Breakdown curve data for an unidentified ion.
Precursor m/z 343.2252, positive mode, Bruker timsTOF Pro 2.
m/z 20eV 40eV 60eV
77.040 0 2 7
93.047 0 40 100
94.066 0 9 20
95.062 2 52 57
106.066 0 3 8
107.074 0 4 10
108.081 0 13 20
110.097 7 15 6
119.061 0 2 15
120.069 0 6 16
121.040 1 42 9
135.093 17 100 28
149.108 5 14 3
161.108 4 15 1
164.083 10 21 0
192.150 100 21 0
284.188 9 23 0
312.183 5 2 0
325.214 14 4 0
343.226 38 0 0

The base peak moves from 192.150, C11H18N3+, at the lowest energy to 93.047, C5H5N2+, at the highest.
- Adduct: [M+H]+
- Propose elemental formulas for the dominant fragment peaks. 325.214 C18H25N6+, 284.188 C16H22N5+, 192.150 C11H18N3+, 164.083 C8H10N3O+, 161.108 C10H13N2+, 149.108 C9H13N2+, 135.093 C8H11N2+, 121.040 C6H5N2O+
- Formula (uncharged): C18H26N6O
- Structure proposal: Cc1cnc(C(=O)N(C)CC2CCCN(C)C2c2cnn(C)c2)cn1
